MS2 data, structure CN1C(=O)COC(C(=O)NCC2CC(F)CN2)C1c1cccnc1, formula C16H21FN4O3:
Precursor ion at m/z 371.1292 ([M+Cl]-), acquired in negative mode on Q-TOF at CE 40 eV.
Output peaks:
M (5-30%) | 74.023
S (30-100%) | 155.083, 159.055
